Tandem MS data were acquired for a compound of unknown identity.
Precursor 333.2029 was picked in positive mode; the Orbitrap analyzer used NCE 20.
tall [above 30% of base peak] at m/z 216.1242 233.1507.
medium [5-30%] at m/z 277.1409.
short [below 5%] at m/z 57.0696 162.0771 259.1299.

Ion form [M+H]+; neutral M computed as 333.2029 - 1.0073 = 332.1956.
Considering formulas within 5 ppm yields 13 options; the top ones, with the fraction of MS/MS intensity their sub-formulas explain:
C11H25ClN10 +1.2 ppm, 15%
C16H24N6O2 -1.4 ppm, 100%
C21H26F2O +1.4 ppm, 15%
C18H27F3O2 -2.1 ppm, 76%
C15H28N2O6 +2.7 ppm, 64%
In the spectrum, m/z 216.1242 is attributed to C11H14N5+ from C16H24N6O2, which C18H27F3O2 cannot reproduce.
The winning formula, C16H24N6O2, shows a -1.4 ppm deviation and RDBE 8.
Consistent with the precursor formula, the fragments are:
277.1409 C12H17N6O2+, loss of butene (C4H8)
233.1507 C11H17N6+, loss of a Boc group, as isobutene + CO2 (C5H8O2)
216.1242 C11H14N5+, loss of C5H11NO2
Matched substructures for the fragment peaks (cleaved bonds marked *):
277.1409 *OC(=O)NC1CCN(c2nccn3c(C)nnc23)CC1
233.1507 *NC1CCN(c2nccn3c(C)nnc23)CC1
216.1242 *C1CCN(c2nccn3c(C)nnc23)CC1
ID: Cc1nnc2c(N3CCC(NC(=O)OC(C)(C)C)CC3)nccn12  FORMULA: C16H24N6O2
